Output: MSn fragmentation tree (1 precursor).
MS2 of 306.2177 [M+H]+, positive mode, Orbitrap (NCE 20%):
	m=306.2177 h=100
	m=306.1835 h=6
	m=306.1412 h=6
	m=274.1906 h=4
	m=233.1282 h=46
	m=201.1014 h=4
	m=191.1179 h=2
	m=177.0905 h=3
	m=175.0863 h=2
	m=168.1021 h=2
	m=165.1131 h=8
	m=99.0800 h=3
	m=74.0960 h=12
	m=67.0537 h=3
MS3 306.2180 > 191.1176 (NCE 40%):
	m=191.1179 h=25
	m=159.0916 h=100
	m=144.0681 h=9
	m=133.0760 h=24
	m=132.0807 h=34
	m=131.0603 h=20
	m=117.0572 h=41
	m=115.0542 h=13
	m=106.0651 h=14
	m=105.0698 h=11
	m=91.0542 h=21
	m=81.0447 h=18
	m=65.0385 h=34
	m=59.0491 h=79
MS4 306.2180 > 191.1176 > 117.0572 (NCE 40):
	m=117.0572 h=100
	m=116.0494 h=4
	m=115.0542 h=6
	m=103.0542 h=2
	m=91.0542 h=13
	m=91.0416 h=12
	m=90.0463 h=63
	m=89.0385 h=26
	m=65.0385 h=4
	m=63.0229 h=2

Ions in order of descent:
C17H28N3O2+ -(C6H13NO)-> C11H15N2O+ -(C3H8NO)-> C8H7N+
formula: C17H27N3O2
smiles: CCN(CC)C(=O)C1C2CCC1(c1ccnn1CCOC)C2
